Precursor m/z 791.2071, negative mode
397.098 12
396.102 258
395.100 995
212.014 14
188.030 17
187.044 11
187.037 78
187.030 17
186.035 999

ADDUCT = [2M-H]-
NEUTRAL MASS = 396.1068
FORMULA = C17H18F2N4O3S
SMILES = CNS(=O)(=O)c1ccc(NC(=O)NCC2(c3ccc(F)cc3F)CC2)nc1
INSTRUMENT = Bruker timsTOF Pro 2
COLLISION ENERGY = 40 eV
CCS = 259.5
